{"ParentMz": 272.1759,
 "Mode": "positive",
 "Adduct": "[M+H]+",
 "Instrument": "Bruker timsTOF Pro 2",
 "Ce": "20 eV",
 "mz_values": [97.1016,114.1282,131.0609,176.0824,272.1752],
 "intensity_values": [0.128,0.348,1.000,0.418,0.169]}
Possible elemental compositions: C8H23ClFN7 (-0.5 ppm), C16H21N3O (+0.6 ppm), C11H21F4N3 (+5.4 ppm), C15H26ClNO (-6.2 ppm), C9H18FN9 (+6.3 ppm); 8 CHNOPSFCl formulas within 10 ppm. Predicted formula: C16H21N3O. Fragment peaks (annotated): 176.0824 C9H10N3O+; 131.0609 C8H7N2+; 114.1282 C7H16N+; 97.1016 C7H13+. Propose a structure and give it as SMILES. CC1CCCC(NC(=O)CNc2ccc(C#N)cc2)C1.
